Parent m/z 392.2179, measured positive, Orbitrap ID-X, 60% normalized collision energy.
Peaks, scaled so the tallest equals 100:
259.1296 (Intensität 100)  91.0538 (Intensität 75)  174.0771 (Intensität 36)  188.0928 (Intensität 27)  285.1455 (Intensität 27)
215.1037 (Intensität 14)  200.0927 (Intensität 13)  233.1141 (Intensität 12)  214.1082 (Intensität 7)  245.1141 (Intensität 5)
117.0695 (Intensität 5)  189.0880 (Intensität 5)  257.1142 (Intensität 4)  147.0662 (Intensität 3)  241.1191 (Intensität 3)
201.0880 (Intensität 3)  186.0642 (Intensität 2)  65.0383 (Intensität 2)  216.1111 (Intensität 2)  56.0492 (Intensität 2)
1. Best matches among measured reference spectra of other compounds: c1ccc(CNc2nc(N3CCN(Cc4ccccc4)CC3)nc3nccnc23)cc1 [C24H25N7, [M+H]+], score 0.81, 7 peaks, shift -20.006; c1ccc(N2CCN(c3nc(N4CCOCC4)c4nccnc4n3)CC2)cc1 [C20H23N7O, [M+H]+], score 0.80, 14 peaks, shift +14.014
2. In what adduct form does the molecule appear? [M+H]+
3. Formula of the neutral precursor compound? C21H25N7O
4. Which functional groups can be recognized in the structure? tertiary amine, benzene ring, piperazine, morpholine, pyrimidine
5. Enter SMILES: c1ccc(CN2CCN(c3nc(N4CCOCC4)c4nccnc4n3)CC2)cc1
